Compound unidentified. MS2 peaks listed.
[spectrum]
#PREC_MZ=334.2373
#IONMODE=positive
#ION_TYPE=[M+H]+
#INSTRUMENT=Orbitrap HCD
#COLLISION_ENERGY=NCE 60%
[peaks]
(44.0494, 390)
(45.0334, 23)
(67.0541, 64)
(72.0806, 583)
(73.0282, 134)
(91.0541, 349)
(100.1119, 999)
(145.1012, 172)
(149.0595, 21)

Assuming [M+H]+, what neutral mass results? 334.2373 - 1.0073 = 333.2300 Da.
7 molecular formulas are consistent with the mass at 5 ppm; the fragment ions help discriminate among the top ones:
C20H31NO3 -1.1 ppm, 100%
C14H32N5O2P +2.0 ppm, 80%
C13H28FN7O2 +3.5 ppm, 80%
C17H32FNO4 -4.5 ppm, 80%
The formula C20H31NO3 best accounts for the observed fragments, at -1.1 ppm and RDBE 6.
Observed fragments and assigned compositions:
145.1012 C11H13+, loss of C9H19NO3
100.1119 C6H14N+, loss of C14H18O3
91.0541 C7H7+, loss of C13H25NO3
73.0282 C3H5O2+, loss of C17H27NO
72.0806 C4H10N+, loss of C16H22O3
67.0541 C5H7+, loss of C15H25NO3
44.0494 C2H6N+, loss of C18H26O3
Chemical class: Benzenoids / Benzene and substituted derivatives
Verdict: carbetapentane, formula C20H31NO3, SMILES CCN(CC)CCOCCOC(=O)C1(c2ccccc2)CCCC1.
